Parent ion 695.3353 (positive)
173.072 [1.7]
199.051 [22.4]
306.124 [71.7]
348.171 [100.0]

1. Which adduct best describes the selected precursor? [2M+H]+
2. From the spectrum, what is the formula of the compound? C21H21N3O2
3. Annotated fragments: 348.171 C21H22N3O2+, 306.124 C18H16N3O2+, 199.051 C11H7N2O2+
4. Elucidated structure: Cc1cccc(C(C)C)c1NC(=O)c1cccc(Oc2cnccn2)c1
5. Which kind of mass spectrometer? Bruker timsTOF Pro 2
6. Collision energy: 20/40/60 eV combined
7. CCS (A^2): 262.5
